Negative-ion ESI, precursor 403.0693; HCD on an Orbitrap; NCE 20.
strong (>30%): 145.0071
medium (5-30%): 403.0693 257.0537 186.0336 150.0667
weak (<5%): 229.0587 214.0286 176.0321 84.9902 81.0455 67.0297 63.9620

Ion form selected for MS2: [M-H]-
Monoisotopic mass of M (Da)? 404.0766
Anyone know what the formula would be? C15H15F3N4O4S
Which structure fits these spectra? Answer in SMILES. Cn1cnc(S(=O)(=O)NC2CCN(c3cccc(OC(F)(F)F)c3)C2=O)c1
